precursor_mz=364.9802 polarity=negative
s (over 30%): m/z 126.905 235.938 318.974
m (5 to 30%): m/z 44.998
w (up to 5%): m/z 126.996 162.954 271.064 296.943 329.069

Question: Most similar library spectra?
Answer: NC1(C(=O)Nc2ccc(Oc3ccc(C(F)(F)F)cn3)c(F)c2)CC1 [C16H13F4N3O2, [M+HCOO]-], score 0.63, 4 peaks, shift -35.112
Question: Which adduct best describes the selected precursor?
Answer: [M+HCOO]-
Question: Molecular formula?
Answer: C10H10FIN2O
Question: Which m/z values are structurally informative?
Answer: 126.905 = iodide
Question: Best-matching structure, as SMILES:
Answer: O=C(Nc1ccc(I)cc1F)NC1CC1
Question: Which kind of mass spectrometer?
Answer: Orbitrap ID-X, MSn scans merged into one pseudo-MS2
Question: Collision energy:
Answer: merged NCE 15/20/40/60
